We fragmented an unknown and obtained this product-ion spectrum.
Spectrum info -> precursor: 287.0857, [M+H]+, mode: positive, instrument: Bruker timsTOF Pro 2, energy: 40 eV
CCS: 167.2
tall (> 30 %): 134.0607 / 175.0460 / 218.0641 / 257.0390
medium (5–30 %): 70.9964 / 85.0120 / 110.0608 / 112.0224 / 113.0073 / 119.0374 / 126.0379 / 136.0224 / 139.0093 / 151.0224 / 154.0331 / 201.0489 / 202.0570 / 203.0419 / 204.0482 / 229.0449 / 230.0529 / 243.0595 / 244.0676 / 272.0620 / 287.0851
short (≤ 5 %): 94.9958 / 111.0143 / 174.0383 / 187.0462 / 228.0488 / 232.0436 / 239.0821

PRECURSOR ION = C15H15N2O2S+
NEUTRAL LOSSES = CH3 (a methyl radical) to 272.0620
FORMULA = C15H14N2O2S
RDBE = 10
SMILES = c1cc(OC)cc(-c2nc(-c3c(C)noc3C)cs2)c1
